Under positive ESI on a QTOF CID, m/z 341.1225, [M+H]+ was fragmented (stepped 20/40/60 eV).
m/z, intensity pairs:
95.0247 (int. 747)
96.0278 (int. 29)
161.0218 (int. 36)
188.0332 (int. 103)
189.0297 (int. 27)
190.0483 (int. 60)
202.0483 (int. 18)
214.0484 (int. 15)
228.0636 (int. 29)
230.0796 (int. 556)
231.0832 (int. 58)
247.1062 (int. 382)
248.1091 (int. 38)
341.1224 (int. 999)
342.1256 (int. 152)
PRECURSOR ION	C15H16F3N4O2+
FRAGMENTS	247.1062 C11H14F3N2O+; 230.0796 C11H11F3NO+; 190.0483 C8H7F3NO+; 188.0332 C8H5F3NO+; 161.0218 C7H4F3O+
FORMULA	C15H15F3N4O2
GROUPS	amide; aniline nitrogen; benzene ring; pyrrolidine; pyrazole; trifluoromethyl
SMILES	O=C(NC1CCN(c2cccc(OC(F)(F)F)c2)C1)c1cn[nH]c1
NAME	N-{1-[3-(trifluoromethoxy)phenyl]pyrrolidin-3-yl}-1H-pyrazole-4-carboxamide
